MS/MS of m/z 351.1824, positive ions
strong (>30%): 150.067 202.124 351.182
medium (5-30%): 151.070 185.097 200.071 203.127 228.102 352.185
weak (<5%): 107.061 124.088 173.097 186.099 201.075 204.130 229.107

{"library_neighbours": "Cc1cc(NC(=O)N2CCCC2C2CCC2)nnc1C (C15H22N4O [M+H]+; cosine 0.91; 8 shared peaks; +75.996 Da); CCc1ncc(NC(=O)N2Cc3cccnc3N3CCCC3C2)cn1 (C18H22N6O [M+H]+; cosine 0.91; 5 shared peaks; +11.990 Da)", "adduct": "[M+H]+", "candidate_formulas": "C14H27ClF4N2O (+0.9 ppm), C18H27N2O3P (-2.3 ppm), C20H22N4O2 (+2.4 ppm), C17H28F2O3S (+6.9 ppm); 45 CHNOPSFCl formulas within 10 ppm", "formula": "C20H22N4O2", "fragments": "202.124 C13H16NO+; 185.097 C13H13O+; 150.067 C7H8N3O+", "name": "N-[2-(pyrazin-2-yl)ethyl]spiro[chromene-2,4'-piperidine]-1'-carboxamide", "smiles": "O=C(NCCc1cnccn1)N1CCC2(C=Cc3ccccc3O2)CC1", "instrument": "Bruker timsTOF Pro 2", "collision_energy": "20 eV", "ccs": "189.7"}
